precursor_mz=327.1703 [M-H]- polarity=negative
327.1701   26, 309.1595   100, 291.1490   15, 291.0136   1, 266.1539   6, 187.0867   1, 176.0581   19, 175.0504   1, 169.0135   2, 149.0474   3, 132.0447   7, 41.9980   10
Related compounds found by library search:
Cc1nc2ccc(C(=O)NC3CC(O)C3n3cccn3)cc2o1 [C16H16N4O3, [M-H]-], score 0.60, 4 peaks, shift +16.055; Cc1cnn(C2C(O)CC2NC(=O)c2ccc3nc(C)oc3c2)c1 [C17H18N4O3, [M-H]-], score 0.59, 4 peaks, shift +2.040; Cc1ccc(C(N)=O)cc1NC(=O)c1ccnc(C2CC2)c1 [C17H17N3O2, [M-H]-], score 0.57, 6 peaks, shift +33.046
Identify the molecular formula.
C19H24N2O3
Assign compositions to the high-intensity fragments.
309.1595 C19H21N2O2-, 291.1490 C19H19N2O-, 176.0581 C9H8N2O2-, 132.0447 C8H6NO-, 41.9980 CNO-
What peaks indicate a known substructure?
41.9980 = cyanate
Double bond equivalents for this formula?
9
Class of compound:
Benzenoids > Benzene and substituted derivatives > Benzoic acids and derivatives
Annotated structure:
CC(CCc1ccccc1)NCC(O)c1ccc(O)c(C(N)=O)c1
Name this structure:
labetalol
MS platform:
Orbitrap ID-X
CE:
30% (normalized)
